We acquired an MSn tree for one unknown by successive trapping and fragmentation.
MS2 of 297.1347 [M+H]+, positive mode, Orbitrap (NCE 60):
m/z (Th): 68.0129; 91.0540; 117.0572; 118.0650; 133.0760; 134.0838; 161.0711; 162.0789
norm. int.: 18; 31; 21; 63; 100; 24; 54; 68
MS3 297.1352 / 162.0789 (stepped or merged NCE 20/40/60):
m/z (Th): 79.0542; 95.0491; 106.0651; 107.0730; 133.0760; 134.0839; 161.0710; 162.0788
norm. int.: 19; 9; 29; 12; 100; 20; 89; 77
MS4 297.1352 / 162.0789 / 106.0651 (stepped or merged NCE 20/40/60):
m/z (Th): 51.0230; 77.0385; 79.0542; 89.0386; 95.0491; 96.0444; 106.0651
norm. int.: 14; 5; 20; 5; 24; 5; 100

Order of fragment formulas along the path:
C16H17N4O2+, minus C7H7N2O gives C9H10N2O+, minus C2H2NO gives C7H8N+
{"formula": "C16H16N4O2", "smiles": "Cc1cc(N=Nc2ccc3c(c2)CCC(=O)N3)c(N)cc1O"}
